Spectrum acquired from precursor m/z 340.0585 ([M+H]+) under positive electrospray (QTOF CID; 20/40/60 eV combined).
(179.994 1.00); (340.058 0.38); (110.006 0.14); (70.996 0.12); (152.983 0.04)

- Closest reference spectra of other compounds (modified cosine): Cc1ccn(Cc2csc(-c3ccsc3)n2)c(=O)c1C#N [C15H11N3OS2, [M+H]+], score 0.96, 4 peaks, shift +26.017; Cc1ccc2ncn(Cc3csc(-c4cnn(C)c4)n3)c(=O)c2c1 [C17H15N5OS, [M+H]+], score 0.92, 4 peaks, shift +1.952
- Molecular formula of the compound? C17H13N3OS2
- Product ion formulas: 179.994 C8H6NS2+
- Identify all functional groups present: benzene ring; thiophene; thiazole; pyrimidine
- Compound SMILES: Cc1ccc2ncn(Cc3csc(-c4ccsc4)n3)c(=O)c2c1
